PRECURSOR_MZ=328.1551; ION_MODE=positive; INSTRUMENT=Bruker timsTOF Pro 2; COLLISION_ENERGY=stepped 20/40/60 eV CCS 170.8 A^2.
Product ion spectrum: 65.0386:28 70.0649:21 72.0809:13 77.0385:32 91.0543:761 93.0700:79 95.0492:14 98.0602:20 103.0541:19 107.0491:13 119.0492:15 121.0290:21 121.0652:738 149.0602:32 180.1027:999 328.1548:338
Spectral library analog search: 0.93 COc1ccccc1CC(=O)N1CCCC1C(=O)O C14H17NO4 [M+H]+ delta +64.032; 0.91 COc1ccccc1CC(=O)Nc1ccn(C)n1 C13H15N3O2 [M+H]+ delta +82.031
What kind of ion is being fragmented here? [M+H]+
What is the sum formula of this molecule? C19H21NO4
What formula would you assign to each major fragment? 180.1027 C10H14NO2+, 121.0652 C8H9O+, 91.0543 C7H7+
Determine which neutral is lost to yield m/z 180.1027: C9H8O2
Diagnostic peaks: 91.0543 = benzyl/tropylium; 77.0385 = phenyl
Top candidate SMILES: COc1ccccc1CC(=O)N(C)CC1COc2ccccc2O1
